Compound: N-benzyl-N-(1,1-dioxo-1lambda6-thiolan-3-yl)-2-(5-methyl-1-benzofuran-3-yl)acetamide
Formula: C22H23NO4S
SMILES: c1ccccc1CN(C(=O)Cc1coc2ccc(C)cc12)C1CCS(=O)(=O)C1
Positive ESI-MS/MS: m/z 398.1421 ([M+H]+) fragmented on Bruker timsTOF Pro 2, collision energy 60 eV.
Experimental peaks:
above 30% of base peak: [91.0548 [C7H7+] 115.0551 [C9H7+] 145.0658 [C10H9O+]]
5-30%: [117.0708 [C9H9+] 192.0941 202.0795]
below 5%: [129.0707 [C10H9+] 178.0790 191.0863 220.0891 235.1126]
